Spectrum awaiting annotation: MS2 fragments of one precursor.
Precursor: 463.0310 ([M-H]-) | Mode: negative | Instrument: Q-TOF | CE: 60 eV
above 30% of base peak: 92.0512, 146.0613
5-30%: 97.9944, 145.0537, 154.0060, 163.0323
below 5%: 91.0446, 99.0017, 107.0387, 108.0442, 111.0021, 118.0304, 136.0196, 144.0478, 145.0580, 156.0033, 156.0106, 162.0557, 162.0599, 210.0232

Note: [M-H]- assumed; M = 463.0310 + 1.0073 = 464.0383 Da.
formula_candidates=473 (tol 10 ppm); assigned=C19H17ClN4O4S2; error=+0.7 ppm; rdbe=13
Identify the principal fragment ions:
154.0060 C7H5ClNO-, loss of C12H11N3O3S2
146.0613 C9H8NO-, loss of C10H8ClN3O3S2
118.0304 C7H4NO-, loss of C12H12ClN3O3S2
97.9944 C3H2N2S-, loss of C16H14ClN2O4S
92.0512 C6H6N-, loss of C13H10ClN3O4S2
Product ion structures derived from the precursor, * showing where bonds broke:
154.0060 *NC(=O)c1ccc(Cl)cc1
97.9944 *Nc1nccs1
92.0512 *Nc1ccc(*)cc1
Verdict: c1(C(=O)NCCC(=O)Nc2ccc(S(=O)(=O)Nc3nccs3)cc2)ccc(Cl)cc1 (formula C19H17ClN4O4S2).
